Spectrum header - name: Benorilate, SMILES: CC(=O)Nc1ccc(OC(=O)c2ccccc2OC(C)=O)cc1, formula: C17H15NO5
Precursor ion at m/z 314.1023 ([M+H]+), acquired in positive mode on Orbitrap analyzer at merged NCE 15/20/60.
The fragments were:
m/z  intensity [%]  annotation
43.018  2  C2H3O+
65.038  8  C5H5+
93.033  4  C6H5O+
110.060  29  C6H8NO+
111.044  4  C6H7O2+
121.028  100  C7H5O2+
152.070  44  C8H10NO2+
163.039  7  C9H7O3+
272.091  14  C15H14NO4+
